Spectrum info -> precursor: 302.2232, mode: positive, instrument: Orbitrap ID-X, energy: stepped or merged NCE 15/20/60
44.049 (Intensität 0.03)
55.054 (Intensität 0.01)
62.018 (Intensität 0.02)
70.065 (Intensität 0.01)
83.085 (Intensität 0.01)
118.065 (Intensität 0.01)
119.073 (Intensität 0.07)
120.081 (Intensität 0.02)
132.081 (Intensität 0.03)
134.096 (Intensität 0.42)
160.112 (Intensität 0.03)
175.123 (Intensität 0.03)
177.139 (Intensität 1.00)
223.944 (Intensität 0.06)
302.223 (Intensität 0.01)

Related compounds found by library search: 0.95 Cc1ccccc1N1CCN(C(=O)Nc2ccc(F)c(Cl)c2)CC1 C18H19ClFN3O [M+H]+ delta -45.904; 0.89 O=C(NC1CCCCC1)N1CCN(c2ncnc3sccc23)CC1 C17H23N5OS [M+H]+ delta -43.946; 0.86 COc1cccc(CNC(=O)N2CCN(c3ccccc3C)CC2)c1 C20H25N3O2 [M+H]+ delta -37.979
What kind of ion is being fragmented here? [M+H]+
Mass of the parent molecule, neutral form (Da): 301.2154
Which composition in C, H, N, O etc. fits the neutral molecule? C18H27N3O
Which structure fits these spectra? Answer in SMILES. C(=O)(NC1CCCCC1)N1CCN(c2cccc(C)c2)CC1
